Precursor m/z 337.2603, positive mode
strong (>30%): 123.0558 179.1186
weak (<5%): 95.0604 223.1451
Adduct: [M+H]+
Neutral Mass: 336.2525
Formula: C18H32N4O2
Smiles: CCc1c(C(=O)N2CC(C)N(CCO)C(C)C2)cnn1CC(C)C
Name: 2-[(2R,6S)-4-[5-ethyl-1-(2-methylpropyl)-1H-pyrazole-4-carbonyl]-2,6-dimethylpiperazin-1-yl]ethan-1-ol
Instrument: Bruker timsTOF Pro 2
Collision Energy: 40 eV
Ccs: 190.3
